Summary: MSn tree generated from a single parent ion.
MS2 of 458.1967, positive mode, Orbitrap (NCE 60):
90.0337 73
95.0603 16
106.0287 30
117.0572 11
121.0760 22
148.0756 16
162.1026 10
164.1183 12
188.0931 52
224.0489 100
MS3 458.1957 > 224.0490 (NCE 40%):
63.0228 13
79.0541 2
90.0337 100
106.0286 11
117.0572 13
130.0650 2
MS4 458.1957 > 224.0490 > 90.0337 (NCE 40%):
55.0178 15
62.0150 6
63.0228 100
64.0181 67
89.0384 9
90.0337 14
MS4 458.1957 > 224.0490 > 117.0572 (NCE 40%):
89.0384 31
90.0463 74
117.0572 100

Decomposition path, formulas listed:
C21H28N7O3S+ -(C12H18N4O)-> C9H10N3O2S+ -(C3H6N2O2S)-> C6H4N+
C21H28N7O3S+ -(C12H18N4O)-> C9H10N3O2S+ -(CH3N2O2S)-> C8H7N+
1. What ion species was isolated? [M+H]+
2. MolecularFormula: C21H27N7O3S
3. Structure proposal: CC(C)n1nnc2cc(S(=O)(=O)N(C)CC(=O)N3CCN(c4ccccn4)CC3)ccc21
